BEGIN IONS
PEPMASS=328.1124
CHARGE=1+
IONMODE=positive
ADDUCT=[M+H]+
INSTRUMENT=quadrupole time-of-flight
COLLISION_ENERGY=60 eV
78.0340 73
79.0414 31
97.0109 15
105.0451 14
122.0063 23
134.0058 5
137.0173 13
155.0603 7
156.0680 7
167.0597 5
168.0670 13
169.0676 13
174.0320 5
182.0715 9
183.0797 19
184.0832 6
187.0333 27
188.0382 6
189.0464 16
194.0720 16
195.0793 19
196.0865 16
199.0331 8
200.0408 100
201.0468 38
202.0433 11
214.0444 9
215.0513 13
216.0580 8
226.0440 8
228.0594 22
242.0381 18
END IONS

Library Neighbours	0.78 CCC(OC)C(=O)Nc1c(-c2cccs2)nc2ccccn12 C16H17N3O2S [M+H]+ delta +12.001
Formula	C17H17N3O2S
Smiles	O=C(COCC1CC1)Nc1c(-c2cccs2)nc2ccccn12
